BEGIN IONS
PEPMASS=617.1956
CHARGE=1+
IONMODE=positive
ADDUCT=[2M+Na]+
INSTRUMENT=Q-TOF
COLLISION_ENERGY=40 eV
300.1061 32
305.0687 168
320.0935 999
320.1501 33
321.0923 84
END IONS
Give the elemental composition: C14H19NO4S. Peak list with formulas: 320.0935 C14H19NNaO4S+.
